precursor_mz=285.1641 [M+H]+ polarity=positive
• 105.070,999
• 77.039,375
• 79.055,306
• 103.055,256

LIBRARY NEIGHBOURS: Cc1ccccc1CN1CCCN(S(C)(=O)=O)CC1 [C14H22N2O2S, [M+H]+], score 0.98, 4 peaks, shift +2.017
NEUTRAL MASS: 284.1558
CANDIDATE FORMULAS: C19H21FO (-2.9 ppm), C14H24N2O2S (+3.4 ppm), C13H26ClFO3 (+4.8 ppm), C12H26FO4P (+5.5 ppm); 19 CHNOPSFCl formulas within 10 ppm
FORMULA: C14H24N2O2S
FRAGMENTS: 105.070 C8H9+; 103.055 C8H7+; 79.055 C6H7+; 77.039 C6H5+
SMILES: Cc1ccccc1CS(=O)(=O)NC(CN)CC(C)C
NAME: N-(1-amino-4-methylpentan-2-yl)-1-(2-methylphenyl)methanesulfonamide
INSTRUMENT: Bruker timsTOF Pro 2
COLLISION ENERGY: 60 eV
CCS: 167.1
